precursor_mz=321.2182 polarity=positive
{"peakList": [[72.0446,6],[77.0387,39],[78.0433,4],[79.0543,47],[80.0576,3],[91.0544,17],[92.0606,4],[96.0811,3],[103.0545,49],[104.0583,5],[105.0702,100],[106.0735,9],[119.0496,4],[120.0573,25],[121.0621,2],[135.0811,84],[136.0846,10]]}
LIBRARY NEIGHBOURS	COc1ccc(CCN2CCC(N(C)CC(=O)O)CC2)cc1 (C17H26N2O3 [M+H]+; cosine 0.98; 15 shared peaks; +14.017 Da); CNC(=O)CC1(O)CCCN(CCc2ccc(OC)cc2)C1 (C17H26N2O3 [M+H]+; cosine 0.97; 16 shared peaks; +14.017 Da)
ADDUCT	[M+H]+
FORMULA	C18H28N2O3
PRECURSOR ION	C18H29N2O3+
FRAGMENTS	135.0811 C9H11O+, 105.0702 C8H9+, 103.0545 C8H7+, 79.0543 C6H7+, 77.0387 C6H5+
SMILES	COc1ccc(CCN2CCCC(O)(CC(=O)N(C)C)C2)cc1
INSTRUMENT	Bruker timsTOF Pro 2
COLLISION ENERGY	60 eV
CCS	176.6
